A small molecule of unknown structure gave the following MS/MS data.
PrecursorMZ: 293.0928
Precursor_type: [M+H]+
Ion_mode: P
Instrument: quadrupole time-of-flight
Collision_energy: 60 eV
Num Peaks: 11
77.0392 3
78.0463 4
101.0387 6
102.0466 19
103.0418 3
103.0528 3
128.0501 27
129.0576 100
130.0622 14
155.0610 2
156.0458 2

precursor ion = C17H13N2O3+
diagnostic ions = 77.0392 = phenyl
formula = C17H12N2O3
smiles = O=C(O)c1ccc(NC(=O)c2ccc3ncccc3c2)cc1
